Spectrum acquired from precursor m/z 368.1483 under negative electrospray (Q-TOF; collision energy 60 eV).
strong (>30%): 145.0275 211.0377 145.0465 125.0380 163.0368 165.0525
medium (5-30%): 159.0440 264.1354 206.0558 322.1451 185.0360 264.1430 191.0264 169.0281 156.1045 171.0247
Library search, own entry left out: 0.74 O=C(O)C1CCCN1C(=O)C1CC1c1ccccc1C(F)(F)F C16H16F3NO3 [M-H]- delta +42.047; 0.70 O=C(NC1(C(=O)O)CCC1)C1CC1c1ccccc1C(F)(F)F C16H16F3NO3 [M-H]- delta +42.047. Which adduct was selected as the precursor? [M-H]-. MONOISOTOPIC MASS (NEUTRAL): 369.1552. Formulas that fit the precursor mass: C19H22F3NO3 (+1.1 ppm), C17H19N7O3 (+1.7 ppm), C16H23N3O7 (+5.4 ppm), C18H28NO3PS (+7.7 ppm), C15H18F3N7O (+8.4 ppm); 67 CHNOPSFCl formulas within 10 ppm. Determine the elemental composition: C19H22F3NO3. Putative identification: 3-(1-{2-[4-(trifluoromethyl)phenyl]cyclopropanecarbonyl}piperidin-3-yl)propanoic acid. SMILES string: O=C(O)CCC1CCCN(C(=O)C2CC2c2ccc(C(F)(F)F)cc2)C1.
